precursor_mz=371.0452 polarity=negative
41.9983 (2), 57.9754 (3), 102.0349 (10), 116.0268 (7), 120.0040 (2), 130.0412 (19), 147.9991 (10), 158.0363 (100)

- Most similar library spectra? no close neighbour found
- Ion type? [M-H]-
- What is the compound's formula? C16H12N4O5S
- Proposed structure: c1(-c2ccco2)cc2c(=O)[nH]nc(SCc3ccc(C(=O)OC)o3)n2n1
- Name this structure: METHYL 5-({[2-(FURAN-2-YL)-4-OXO-4H,5H-PYRAZOLO[1,5-D][1,2,4]TRIAZIN-7-YL]SULFANYL}METHYL)FURAN-2-CARBOXYLATE
- Instrument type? Orbitrap ID-X
- Energy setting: NCE 60%
